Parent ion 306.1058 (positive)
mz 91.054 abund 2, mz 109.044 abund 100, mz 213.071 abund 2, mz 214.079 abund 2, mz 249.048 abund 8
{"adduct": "[M+H]+", "candidate_formulas": "C9H19Cl2F2N5 (-0.1 ppm), C12H14F3N3O3 (-0.7 ppm), C17H17ClFNO (+0.8 ppm), C20H16ClN (+4.6 ppm); 21 CHNOPSFCl formulas within 5 ppm", "formula": "C17H17ClFNO", "diagnostic_ions": "109.044 = fluorobenzyl; 91.054 = benzyl/tropylium", "name": "N-{5-chloro-2-[(2-fluorobenzyl)oxy]benzyl}-N-cyclopropylamine", "smiles": "C1CC1NCc1cc(Cl)ccc1OCc1ccccc1F", "instrument": "Orbitrap ID-X", "collision_energy": "NCE 30"}
